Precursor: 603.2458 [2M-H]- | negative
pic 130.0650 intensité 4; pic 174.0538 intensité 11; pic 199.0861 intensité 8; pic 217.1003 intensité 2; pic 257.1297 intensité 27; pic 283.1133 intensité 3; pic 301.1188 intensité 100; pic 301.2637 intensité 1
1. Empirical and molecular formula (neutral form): C16H18N2O4
2. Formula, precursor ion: C32H35N4O8-
3. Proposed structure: Cn1cc(C(=O)N2CCOCC2CC(=O)O)c2ccccc21
4. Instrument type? Bruker timsTOF Pro 2
5. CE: 60 eV
6. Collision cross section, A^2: 234.8
